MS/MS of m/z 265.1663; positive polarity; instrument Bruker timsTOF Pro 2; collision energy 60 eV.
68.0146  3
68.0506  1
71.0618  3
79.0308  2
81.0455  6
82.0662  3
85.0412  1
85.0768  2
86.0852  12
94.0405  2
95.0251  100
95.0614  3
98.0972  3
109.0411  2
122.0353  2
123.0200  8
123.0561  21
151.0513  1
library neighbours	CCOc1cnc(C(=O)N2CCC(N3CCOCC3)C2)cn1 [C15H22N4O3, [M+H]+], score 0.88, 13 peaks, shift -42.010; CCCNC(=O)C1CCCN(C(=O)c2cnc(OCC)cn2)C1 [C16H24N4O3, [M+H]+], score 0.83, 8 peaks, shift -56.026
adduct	[M+H]+
formula	C13H20N4O2
rdbe	6
smiles	CN(C)C1CCN(C(=O)c2cnc(OCC)cn2)C1
